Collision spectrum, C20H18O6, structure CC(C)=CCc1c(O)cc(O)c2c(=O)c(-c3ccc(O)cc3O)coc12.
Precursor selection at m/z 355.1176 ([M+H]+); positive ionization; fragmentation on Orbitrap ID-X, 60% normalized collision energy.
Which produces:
Product m/z  intensity (%)  label
55.0178  76
135.0441  36  C8H7O2+
161.0234  53  C9H5O3+
165.0183  59
201.0547  32  C12H9O3+
227.0341  54  C13H7O4+
229.0500  71  C13H9O4+
299.0555  100  C16H11O6+
